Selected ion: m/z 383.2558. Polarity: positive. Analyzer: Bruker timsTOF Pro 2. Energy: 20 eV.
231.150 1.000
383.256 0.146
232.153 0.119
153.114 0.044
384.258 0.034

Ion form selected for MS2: [M+H]+. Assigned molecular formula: C21H30N6O. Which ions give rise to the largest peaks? 231.150 C14H19N2O+; 153.114 C7H13N4+. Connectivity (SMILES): O=C(NC1CCN(CCc2ccccc2)CC1)N1CCCC(n2cncn2)C1.
